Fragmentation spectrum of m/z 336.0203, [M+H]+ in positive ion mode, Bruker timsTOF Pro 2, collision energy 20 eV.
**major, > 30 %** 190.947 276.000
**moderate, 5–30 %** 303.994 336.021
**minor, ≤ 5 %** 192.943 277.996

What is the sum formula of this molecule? C13H12Cl2FNO4. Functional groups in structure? ester; amide; alcohol; methoxy; benzene ring; pyrrolidine; aryl fluoride. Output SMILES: COC(=O)C1CC(O)CN1C(=O)c1cc(F)c(Cl)cc1Cl.
